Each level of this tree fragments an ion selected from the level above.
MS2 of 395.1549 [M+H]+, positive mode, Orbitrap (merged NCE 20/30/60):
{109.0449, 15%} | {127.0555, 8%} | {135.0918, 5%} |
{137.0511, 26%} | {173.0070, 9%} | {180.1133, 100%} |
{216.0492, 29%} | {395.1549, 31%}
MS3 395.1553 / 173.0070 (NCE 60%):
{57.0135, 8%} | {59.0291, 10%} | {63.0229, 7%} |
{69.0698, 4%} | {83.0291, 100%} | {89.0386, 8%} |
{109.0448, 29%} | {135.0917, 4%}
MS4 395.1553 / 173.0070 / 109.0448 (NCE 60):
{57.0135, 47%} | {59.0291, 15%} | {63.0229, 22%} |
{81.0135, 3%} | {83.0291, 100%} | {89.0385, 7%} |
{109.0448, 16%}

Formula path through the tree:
C18H24FN4O3S+, minus C11H18N4O gives C7H6FO2S+, minus O2S gives C7H6F+
{"formula": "C18H23FN4O3S", "smiles": "S(=O)(=O)(NCCOc1cc(N2CCCCC2)ncn1)c1ccc(F)c(C)c1"}
